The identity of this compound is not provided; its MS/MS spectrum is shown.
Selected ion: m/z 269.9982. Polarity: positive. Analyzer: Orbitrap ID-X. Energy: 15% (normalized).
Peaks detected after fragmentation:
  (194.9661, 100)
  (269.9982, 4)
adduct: [M+H]+
formula: C11H8ClNO3S
smiles: O=C(O)CNC(=O)c1sc2ccccc2c1Cl
name: [(3-Chloro-benzo[b]thiophene-2-carbonyl)-amino]-acetic acid
